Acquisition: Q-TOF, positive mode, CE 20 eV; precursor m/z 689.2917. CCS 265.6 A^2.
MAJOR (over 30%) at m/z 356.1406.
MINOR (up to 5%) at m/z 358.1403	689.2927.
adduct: [2M+Na]+
formula: C17H23N3O2S
fragments: 356.1406 C17H23N3NaO2S+
